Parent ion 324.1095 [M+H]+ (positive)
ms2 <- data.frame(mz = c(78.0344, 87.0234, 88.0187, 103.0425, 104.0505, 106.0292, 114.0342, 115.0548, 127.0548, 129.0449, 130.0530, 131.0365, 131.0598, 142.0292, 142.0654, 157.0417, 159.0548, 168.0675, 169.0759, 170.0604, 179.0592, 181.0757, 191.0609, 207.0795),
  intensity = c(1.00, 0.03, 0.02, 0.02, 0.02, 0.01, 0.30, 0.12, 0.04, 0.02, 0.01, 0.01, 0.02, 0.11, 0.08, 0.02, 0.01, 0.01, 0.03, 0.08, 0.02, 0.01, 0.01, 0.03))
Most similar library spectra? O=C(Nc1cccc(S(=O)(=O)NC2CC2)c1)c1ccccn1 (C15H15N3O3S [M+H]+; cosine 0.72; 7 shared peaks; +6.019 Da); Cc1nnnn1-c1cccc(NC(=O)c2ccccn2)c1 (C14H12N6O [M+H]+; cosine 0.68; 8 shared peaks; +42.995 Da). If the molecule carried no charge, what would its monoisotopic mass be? 323.1018. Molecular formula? C16H13N5O3. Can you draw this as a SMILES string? n1nn(-c2cccc(NC(=O)c3ccccn3)c2)cc1C(=O)OC. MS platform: Bruker timsTOF Pro 2. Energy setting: 60 eV. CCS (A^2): 180.7.
